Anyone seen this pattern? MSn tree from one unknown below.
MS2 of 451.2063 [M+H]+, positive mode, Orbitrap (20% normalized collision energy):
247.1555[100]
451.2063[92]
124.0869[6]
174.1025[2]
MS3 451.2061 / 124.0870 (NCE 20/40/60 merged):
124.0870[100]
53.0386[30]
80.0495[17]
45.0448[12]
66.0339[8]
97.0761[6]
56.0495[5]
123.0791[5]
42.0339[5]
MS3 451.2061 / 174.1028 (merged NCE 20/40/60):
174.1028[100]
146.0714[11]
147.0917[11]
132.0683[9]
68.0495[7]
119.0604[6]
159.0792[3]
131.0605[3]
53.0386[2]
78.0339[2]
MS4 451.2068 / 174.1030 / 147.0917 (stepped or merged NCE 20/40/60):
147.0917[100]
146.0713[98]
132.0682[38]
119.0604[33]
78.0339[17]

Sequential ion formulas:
C21H26F3N6O2+, minus C11H14F3N3O2 gives C10H12N3+, minus CHN gives C9H11N2+
FORMULA	C21H25F3N6O2
CLASS	Organoheterocyclic compounds > Pyridopyrimidines
NAME	Leniolisib
SMILES	CCC(=O)N1CCC(Nc2ncnc3c2CN(c2cnc(OC)c(C(F)(F)F)c2)CC3)C1
